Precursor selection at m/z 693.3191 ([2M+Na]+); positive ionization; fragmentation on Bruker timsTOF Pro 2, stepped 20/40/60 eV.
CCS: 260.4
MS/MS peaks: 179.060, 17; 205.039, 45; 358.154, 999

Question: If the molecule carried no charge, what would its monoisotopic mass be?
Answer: 335.1645
Question: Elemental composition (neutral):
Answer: C17H22FN3O3
Question: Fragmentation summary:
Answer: 358.154 C17H22FN3NaO3+
Question: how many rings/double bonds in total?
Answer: 8
